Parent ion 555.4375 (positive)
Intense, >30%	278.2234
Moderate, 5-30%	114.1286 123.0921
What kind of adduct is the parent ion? [2M+H]+. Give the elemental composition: C16H27N3O. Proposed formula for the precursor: C32H55N6O2+. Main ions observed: 278.2234 C16H28N3O+; 123.0921 C7H11N2+; 114.1286 C7H16N+. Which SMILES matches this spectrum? C(C)(CC(=O)N1CCCC(CC)C1)c1c(C)n[nH]c1C. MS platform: Bruker timsTOF Pro 2. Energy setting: 40 eV. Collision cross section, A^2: 241.5.
